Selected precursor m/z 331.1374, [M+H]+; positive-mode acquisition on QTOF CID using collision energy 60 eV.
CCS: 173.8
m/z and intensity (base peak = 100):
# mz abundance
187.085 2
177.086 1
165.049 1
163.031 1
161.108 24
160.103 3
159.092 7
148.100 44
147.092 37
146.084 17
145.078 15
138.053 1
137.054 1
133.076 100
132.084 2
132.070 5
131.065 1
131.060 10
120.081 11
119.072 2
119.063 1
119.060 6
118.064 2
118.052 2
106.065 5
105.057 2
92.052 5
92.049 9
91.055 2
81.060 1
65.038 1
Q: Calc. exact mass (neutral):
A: 330.1304
Q: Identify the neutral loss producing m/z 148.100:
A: C5H6F3N2O2
Q: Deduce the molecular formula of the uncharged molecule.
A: C14H17F3N4O2
Q: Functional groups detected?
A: amide, aniline nitrogen, urea, benzene ring, trifluoromethyl
Q: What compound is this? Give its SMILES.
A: CN1CCN(CC(=O)NC(=O)NCC(F)(F)F)c2ccccc21
Q: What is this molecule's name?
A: 1-[2-(4-methyl-1,2,3,4-tetrahydroquinoxalin-1-yl)acetyl]-3-(2,2,2-trifluoroethyl)urea
